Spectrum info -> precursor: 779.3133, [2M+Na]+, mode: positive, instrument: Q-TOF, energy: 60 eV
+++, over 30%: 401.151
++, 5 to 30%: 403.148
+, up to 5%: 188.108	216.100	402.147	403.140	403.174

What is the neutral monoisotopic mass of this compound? 378.1613. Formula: C19H26N2O4S. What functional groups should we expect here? amide; sulfone; benzene ring; pyrrolidine. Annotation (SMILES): C(C(=O)N1CCCC1C(=O)N1CCS(=O)(=O)C(C)(C)C1)c1ccccc1.
